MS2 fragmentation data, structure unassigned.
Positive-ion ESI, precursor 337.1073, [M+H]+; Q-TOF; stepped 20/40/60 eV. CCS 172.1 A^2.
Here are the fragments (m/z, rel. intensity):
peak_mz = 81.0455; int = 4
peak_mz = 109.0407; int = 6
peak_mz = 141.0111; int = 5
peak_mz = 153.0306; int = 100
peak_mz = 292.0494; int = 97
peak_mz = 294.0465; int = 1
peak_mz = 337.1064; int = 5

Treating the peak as [M+H]+ leaves a neutral of 337.1073 - 1.0073 = 336.1000 Da.
Taking C15H17ClN4O3 from the 93 candidates at 10 ppm (+3.3 ppm error, RDBE 9).
Annotated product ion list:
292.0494 C13H11ClN3O3+, loss of dimethylamine or ethylamine (C2H7N)
81.0455 C4H5N2+, loss of C11H13ClN2O3
Possible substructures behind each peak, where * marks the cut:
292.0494 *Cc1ccc(NC(=O)c2cc(C(=O)O)nn2C)cc1Cl
81.0455 *c1cc(*)n(C)n1
The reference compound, CN(C)Cc1ccc(NC(=O)c2cc(C(=O)O)nn2C)cc1Cl, has the formula C15H17ClN4O3.
